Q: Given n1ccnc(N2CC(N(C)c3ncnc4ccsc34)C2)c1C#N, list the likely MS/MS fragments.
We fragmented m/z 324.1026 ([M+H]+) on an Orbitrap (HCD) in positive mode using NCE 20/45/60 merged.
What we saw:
over 30%: 151.0324 / 192.0589 [C9H10N3S+] / 324.1023 [C15H14N7S+]
5 to 30%: 94.0399 [C4H4N3+] / 159.0666 [C8H7N4+] / 166.0435 [C7H8N3S+] / 190.0435 [C9H8N3S+]
up to 5%: 42.0339 [C2H4N+] / 122.0349 / 131.0353 [C6H3N4+] / 132.0557 [C7H6N3+] / 134.0060 / 149.0458 / 228.0430
